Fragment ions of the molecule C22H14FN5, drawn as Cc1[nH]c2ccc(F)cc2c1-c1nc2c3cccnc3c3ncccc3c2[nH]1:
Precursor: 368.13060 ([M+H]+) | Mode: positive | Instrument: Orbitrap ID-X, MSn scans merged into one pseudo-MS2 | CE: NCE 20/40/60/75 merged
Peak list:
63.02290 : 88 / 113.03851 : 158 C9H5+ / 140.04942 : 368 / 166.05262 : 109 / 167.06046 : 999 /
193.06348 : 119 / 220.07457 : 174 C13H8N4+ / 221.08238 : 365 C13H9N4+ / 233.08233 : 307 / 352.09915 : 149 C21H11FN5+ /
353.10694 : 264 C21H12FN5+ / 368.13055 : 482 C22H15FN5+
